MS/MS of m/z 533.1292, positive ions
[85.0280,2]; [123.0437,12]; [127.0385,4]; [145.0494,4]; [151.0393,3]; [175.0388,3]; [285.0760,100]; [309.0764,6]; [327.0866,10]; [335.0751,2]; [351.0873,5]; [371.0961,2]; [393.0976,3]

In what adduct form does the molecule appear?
[M+H]+
What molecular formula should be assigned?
C25H24O13
Write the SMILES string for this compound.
O=C(O)CC(=O)OCC1OC(Oc2ccc3c(c2)OCC2c4cc5c(cc4OC32)OCO5)C(O)C(O)C1O
Molecule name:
(-)-Maackiain-3-O-glucosyl-6''-O-malonate
From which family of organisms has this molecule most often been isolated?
Fabaceae
Instrument:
Orbitrap ID-X
Collision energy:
15% (normalized)
